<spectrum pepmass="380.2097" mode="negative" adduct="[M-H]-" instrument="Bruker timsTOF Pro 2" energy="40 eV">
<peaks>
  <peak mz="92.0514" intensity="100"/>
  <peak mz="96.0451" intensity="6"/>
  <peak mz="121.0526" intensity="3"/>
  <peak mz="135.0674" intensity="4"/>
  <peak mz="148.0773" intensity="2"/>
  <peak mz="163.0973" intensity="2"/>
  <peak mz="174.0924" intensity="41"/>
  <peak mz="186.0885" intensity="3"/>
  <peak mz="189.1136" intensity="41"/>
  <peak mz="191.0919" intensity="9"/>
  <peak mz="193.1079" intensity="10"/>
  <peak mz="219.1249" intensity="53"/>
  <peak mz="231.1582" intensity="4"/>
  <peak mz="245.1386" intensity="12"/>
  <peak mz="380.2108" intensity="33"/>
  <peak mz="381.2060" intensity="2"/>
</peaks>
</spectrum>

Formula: C21H27N5O2
Groups: amide; alcohol; benzene ring; piperidine; pyrrolidine; pyrimidine
Smiles: O=C(Nc1ccccc1)C1CCCN(c2cc(N3CCCC3CO)ncn2)C1
Name: 1-{6-[2-(hydroxymethyl)pyrrolidin-1-yl]pyrimidin-4-yl}-N-phenylpiperidine-3-carboxamide
